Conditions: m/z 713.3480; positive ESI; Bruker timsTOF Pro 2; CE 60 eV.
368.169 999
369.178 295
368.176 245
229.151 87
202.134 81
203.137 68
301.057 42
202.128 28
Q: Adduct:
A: [2M+Na]+
Q: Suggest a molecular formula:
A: C17H23N5O3
Q: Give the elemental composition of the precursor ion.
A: C34H46N10NaO6+
Q: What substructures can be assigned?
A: amide; piperidine; pyrazole; pyrimidine
Q: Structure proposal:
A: Cc1cnn(CC2CCCCN2C(=O)Cn2ccc(=O)n(C)c2=O)c1
